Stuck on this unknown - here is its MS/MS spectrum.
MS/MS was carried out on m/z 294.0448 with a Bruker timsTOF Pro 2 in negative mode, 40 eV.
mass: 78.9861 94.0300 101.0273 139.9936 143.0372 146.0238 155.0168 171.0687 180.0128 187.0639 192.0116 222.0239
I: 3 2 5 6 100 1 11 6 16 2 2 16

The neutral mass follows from [M-H]- as 294.0448 + 1.0073 = 295.0521 Da.
How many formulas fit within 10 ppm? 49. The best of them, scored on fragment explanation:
C12H11FN3O3P -0.4 ppm, 100%
C13H13NO5S +2.1 ppm, 100%
C14H9N5OS -2.4 ppm, 98%
C11H10FN5O2S -6.3 ppm, 100%
Result: C13H13NO5S (+2.1 ppm, RDBE 8). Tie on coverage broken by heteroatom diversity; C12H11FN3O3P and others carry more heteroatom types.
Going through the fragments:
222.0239 C10H8NO3S-, loss of C3H4O2
180.0128 C8H6NO2S-, loss of C5H6O3
171.0687 C11H9NO-, loss of C2H3O4S
155.0168 C7H7O2S-, loss of C6H5NO3
139.9936 C6H4O2S-, loss of C7H8NO3
Solution: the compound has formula C13H13NO5S and SMILES CS(=O)(=O)c1ccc(-c2cnc(CCC(=O)O)o2)cc1.
